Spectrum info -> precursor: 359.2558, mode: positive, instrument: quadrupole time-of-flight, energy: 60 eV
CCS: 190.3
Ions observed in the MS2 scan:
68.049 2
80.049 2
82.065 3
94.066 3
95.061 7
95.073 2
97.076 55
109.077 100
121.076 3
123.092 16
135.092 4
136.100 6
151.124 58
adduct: [M+H]+
neutral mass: 358.2481
fragments: 151.124 C9H15N2+; 123.092 C7H11N2+; 109.077 C6H9N2+; 97.076 C5H9N2+; 95.061 C5H7N2+
formula: C19H30N6O
rdbe: 8
smiles: c1(C2C(CNCc3cn(C)nc3C(C)(C)C)CC(=O)N2C)nccn1C
